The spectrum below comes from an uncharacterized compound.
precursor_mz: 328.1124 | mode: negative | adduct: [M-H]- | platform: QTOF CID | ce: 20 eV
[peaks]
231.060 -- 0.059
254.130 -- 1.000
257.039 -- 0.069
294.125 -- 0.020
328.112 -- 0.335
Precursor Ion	C17H18N3O2S-
Formula	C17H19N3O2S
Smiles	Cc1c(-c2ccccc2)[nH]c(SCC(=O)NCC2CC2)nc1=O
